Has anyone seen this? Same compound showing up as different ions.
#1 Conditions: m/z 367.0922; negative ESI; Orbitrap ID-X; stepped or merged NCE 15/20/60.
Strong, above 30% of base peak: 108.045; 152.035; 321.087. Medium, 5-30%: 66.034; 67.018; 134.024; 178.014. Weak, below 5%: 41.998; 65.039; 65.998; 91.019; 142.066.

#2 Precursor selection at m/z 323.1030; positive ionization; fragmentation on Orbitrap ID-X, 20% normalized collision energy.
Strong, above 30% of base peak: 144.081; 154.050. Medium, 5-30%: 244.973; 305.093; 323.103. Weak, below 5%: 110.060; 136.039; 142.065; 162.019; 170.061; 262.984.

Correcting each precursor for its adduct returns 322.0940 from 367.0922 as [M+HCOO]-; 322.0957 from 323.1030 as [M+H]+.
Assigned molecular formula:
C18H14N2O4
For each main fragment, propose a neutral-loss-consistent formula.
from the [M+HCOO]- precursor, 321.087 C18H13N2O4-; 178.014 C8H4NO4-; 152.035 C7H6NO3-; 134.024 C7H4NO2-; 108.045 C6H6NO-
Give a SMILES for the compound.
O=C(Nc1cc(O)cc(C(=O)O)c1)Nc1ccc2ccccc2c1
Substance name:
FzM1.8
